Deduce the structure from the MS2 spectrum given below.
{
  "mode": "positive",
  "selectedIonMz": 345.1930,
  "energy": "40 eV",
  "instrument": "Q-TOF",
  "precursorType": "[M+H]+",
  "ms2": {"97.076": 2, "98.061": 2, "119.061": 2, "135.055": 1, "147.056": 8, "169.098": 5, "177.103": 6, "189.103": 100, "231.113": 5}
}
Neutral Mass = 344.1848
Fragments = 231.113 C13H15N2O2+, 189.103 C11H13N2O+, 177.103 C10H13N2O+, 169.098 C8H13N2O2+, 147.056 C8H7N2O+
Formula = C18H24N4O3
Rdbe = 9
Groups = amide, lactam, benzene ring, imidazole
Smiles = CCCn1c(=O)n(CCC(=O)N2CCNC(=O)CC2)c2ccccc21
